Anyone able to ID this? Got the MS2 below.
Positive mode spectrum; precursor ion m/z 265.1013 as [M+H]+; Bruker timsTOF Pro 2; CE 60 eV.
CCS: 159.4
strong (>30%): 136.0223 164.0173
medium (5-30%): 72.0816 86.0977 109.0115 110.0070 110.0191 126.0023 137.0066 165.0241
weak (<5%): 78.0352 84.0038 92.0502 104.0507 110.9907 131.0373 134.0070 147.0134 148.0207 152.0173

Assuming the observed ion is [M+H]+, M is 265.1013 - 1.0073 = 264.0940 Da.
We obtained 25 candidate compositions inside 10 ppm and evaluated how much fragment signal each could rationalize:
C7H15F3N2O5 +2.7 ppm, 30%
C13H16N2O2S +2.9 ppm, 99%
C8H17ClN6S +6.2 ppm, 49%
C10H14F2N2O4 +7.0 ppm, 86%
The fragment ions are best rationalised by C13H16N2O2S (delta +2.9 ppm, RDBE 7).
Fragment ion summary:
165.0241 C8H7NOS+, loss of C5H10NO
164.0173 C8H6NOS+, loss of C5H11NO
136.0223 C7H6NS+, loss of C6H11NO2
86.0977 C5H12N+, loss of C8H5NO2S
72.0816 C4H10N+, loss of C9H7NO2S
Assign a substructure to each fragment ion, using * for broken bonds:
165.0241 *Cn1ccc(=O)c2sccc21
164.0173 *Cn1ccc(=O)c2sccc21
72.0816 *N(CC)CC
ID: CCN(CC)C(=O)Cn1ccc(=O)c2sccc21  FORMULA: C13H16N2O2S
